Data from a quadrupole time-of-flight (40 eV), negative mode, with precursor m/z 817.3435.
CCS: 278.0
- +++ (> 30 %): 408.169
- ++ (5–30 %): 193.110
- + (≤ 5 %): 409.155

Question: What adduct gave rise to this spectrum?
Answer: [2M-H]-
Question: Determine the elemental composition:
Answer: C21H23N5O4
Question: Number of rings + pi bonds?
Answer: 13
Question: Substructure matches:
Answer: amide; imide; benzene ring; piperidine; pyrazole
Question: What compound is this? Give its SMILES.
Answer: NC(=O)c1cc(C2CCCN(C(=O)CCCN3C(=O)c4ccccc4C3=O)C2)n[nH]1
